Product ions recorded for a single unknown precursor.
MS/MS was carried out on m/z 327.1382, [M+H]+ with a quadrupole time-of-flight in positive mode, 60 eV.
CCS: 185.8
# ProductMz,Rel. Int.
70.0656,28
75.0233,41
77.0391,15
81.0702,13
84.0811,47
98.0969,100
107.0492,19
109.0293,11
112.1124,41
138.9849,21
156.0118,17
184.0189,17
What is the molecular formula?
C15H22N2O4S
Assigned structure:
CC1CCCC(C)N1C(=O)COc1ccc(S(N)(=O)=O)cc1
